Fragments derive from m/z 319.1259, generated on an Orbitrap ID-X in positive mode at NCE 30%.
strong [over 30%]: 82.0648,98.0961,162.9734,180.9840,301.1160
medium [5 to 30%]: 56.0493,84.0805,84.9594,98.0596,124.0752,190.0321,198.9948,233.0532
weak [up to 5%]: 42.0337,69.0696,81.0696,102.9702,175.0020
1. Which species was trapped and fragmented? [M+H]+
2. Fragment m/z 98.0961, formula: C6H12N+
3. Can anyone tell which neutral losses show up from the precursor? H2O (water) to 301.1160
4. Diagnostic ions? 84.0805 = tetrahydropyridinium (piperidine type)
5. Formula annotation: C14H17F3N2O3
6. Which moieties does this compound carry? alcohol; urea; benzene ring; piperidine; trifluoromethyl
7. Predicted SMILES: CC1(O)CCN(C(=O)Nc2ccc(OC(F)(F)F)cc2)CC1
